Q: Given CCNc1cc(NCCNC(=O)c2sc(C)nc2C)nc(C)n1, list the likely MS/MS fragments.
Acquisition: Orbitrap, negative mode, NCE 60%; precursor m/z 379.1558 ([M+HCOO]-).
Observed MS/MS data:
41.9979 73
44.9976 100
70.9954 72
112.0218 22
151.0979 3
